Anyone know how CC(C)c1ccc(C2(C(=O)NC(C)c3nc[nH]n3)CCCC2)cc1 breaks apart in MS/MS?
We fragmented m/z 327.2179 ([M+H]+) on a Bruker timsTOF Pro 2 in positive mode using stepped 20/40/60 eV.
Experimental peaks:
mass_to_charge:91.0554; ab:12
mass_to_charge:96.0567; ab:3
mass_to_charge:105.0708; ab:12
mass_to_charge:113.0829; ab:2
mass_to_charge:117.0710; ab:2
mass_to_charge:131.0863; ab:2
mass_to_charge:133.1021; ab:40
mass_to_charge:145.1019; ab:15
mass_to_charge:187.1494; ab:100
mass_to_charge:327.2190; ab:14
CCS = 185.8
